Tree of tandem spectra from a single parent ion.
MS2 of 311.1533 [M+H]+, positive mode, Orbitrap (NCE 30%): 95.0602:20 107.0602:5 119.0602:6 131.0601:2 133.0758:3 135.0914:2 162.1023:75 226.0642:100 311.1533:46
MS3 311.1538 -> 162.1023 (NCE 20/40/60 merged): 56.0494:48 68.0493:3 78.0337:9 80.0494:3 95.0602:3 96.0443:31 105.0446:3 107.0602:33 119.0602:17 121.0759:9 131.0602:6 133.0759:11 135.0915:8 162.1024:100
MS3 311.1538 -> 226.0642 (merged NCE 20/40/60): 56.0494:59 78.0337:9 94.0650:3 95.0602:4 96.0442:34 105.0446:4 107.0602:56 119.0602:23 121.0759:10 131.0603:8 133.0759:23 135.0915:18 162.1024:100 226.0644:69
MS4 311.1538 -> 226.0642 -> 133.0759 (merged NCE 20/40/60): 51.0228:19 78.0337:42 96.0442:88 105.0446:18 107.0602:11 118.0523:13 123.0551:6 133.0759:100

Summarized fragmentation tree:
C14H23N4O2S+ -(C5H11NO2S)-> C9H12N3+
C14H23N4O2S+ -(C5H11N)-> C9H12N3O2S+ -(CH3NO2S)-> C8H9N2+
formula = C14H22N4O2S
smiles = O=S(=O)(N1CCCCC1)N1CCN(c2ccccn2)CC1
